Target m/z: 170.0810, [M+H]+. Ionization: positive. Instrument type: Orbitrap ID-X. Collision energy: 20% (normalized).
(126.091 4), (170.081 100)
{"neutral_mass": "169.0739", "formula": "C8H11NO3", "groups": "carboxylic acid", "smiles": "CCCc1nc(C)c(C(=O)O)o1"}
